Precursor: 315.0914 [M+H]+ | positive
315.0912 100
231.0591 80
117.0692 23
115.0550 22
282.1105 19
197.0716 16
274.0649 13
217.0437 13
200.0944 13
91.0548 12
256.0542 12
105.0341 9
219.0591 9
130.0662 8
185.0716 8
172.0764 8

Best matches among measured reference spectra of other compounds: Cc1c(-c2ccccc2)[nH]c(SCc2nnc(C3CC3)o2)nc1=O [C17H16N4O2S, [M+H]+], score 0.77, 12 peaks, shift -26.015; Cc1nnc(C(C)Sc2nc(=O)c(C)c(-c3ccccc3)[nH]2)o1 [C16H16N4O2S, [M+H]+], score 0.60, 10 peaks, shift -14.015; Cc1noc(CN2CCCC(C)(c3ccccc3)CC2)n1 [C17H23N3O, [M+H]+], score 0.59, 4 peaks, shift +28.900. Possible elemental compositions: C9H13F3N4O5 (+1.0 ppm), C15H14N4O2S (+1.2 ppm), C10H9F3N8O (-3.2 ppm), C13H21Cl2FO3 (-3.4 ppm), C8H17ClFN6O2P (+5.8 ppm); 65 CHNOPSFCl formulas within 10 ppm. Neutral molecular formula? C15H14N4O2S. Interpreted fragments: 231.0591 C12H11N2OS+; 219.0591 C11H11N2OS+; 217.0437 C11H9N2OS+; 185.0716 C11H9N2O+. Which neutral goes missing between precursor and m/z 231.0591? C3H4N2O. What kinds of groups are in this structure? thioether; benzene ring; pyrimidine. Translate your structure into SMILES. Cc1nnc(CSc2nc(=O)c(C)c(-c3ccccc3)[nH]2)o1. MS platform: Bruker timsTOF Pro 2. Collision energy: stepped 20/40/60 eV. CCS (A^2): 168.6.
